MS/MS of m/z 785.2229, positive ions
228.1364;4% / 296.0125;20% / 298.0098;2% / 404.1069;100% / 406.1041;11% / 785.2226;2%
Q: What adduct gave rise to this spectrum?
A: [2M+Na]+
Q: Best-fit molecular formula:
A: C19H24ClNO3S
Q: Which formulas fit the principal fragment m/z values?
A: 228.1364 C13H19NNaO+
Q: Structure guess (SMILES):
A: CC(C)(C(=O)N1CC2(CCC2)C1C1CC1)S(=O)(=O)c1ccc(Cl)cc1
Q: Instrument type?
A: Bruker timsTOF Pro 2
Q: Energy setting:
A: stepped 20/40/60 eV
Q: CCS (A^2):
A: 275.5
